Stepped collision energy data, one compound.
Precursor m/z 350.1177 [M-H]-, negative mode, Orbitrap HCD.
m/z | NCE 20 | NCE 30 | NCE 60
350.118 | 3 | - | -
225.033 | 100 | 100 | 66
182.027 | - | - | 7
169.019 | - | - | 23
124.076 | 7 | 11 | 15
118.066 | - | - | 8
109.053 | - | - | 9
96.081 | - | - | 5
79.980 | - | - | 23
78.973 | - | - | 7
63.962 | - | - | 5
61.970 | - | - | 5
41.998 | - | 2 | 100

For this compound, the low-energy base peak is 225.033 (C9H9N2O3S-) and the high-energy base peak is 41.998 (CNO-).
fragments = 225.033 C9H9N2O3S-, 169.019 C7H7NO2S-, 124.076 C7H10NO-, 79.980 H2NO2S-, 41.998 CNO-
formula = C16H21N3O4S
smiles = CCC1=C(C)CN(C(=O)NCCc2ccc(S(N)(=O)=O)cc2)C1=O
